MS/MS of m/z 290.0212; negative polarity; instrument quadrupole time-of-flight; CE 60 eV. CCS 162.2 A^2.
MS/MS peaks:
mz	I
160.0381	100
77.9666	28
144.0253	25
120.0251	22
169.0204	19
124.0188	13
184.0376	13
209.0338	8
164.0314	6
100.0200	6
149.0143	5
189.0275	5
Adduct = [M-H]-
Candidate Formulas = C10H8F3N3O2S (-1.6 ppm), C9H7F2N3O6 (-6.2 ppm), C10H11FNO6P (-8.0 ppm), C10H11F2N3OS2 (-9.2 ppm); 55 CHNOPSFCl formulas within 10 ppm
Formula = C10H8F3N3O2S
Smiles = NS(=O)(=O)c1cnn(-c2cccc(C(F)(F)F)c2)c1
